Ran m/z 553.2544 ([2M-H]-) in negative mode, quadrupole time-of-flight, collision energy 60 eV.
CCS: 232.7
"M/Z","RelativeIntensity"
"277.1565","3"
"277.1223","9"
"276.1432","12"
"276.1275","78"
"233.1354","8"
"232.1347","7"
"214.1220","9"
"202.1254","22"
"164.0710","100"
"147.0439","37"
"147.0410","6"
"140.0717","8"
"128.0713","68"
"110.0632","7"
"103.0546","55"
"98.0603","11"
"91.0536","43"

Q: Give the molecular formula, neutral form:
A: C15H19NO4
Q: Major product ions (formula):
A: 164.0710 C9H10NO2-; 128.0713 C6H10NO2-; 103.0546 C8H7-
Q: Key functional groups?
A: carboxylic acid, amide, benzene ring
Q: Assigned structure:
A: O=C(NC(Cc1ccccc1)C(=O)O)C1CCOCC1
